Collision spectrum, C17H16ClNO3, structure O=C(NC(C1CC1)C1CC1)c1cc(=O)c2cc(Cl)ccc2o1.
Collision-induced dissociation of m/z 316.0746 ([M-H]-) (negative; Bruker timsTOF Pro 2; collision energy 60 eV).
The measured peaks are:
S (> 30 %)	75.0231	143.0135 [C9H3O2-]	178.9914 [C9H4ClO2-]
CCS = 186.0
